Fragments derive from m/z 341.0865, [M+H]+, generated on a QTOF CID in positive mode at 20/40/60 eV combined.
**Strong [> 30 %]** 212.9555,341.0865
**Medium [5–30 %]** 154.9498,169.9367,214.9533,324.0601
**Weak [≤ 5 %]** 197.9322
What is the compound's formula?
C15H21BrN2O2
What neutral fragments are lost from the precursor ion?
H3N (ammonia) to 324.0601
Can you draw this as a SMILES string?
COc1cc(Br)ccc1C(=O)N1CCCC(C(C)N)C1
Any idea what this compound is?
1-[1-(4-bromo-2-methoxybenzoyl)piperidin-3-yl]ethan-1-amine
